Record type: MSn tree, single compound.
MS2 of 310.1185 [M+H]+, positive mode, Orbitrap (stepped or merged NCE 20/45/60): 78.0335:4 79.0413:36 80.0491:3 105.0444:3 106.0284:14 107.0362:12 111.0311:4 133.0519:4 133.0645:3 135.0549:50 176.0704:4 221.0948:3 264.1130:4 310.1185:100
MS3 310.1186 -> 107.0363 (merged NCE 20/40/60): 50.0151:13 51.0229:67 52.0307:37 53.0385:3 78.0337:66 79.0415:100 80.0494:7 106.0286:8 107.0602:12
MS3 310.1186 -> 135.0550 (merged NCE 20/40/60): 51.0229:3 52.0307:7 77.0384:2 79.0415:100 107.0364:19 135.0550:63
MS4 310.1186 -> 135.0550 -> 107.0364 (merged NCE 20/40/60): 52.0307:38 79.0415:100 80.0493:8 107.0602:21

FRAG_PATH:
C17H16N3O3+ -(C11H11N2O2)-> C6H5NO+
C17H16N3O3+ -(C10H9NO2)-> C7H7N2O+ -(CH2N)-> C6H5NO+
Question: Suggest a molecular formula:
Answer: C17H15N3O3
Question: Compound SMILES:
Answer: COc1ccc(-c2cc(CNC(=O)c3ccncc3)no2)cc1
